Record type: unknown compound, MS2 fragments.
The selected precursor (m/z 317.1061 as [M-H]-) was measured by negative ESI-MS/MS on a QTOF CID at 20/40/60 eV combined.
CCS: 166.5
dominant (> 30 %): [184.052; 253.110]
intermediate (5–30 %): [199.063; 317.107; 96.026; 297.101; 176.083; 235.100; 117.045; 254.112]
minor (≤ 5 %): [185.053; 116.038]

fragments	297.101 C15H13N4O3-; 199.063 C10H7N4O-; 184.052 C10H6N3O-; 176.083 C9H10N3O-; 96.026 C5H3FN-
formula	C15H15FN4O3
groups	carboxylic acid; amide; pyridine; piperidine; pyrazole; aryl fluoride
smiles	O=C(O)c1cn[nH]c1C1CCCCN1C(=O)c1ccncc1F
name	5-[1-(3-fluoropyridine-4-carbonyl)piperidin-2-yl]-1H-pyrazole-4-carboxylic acid
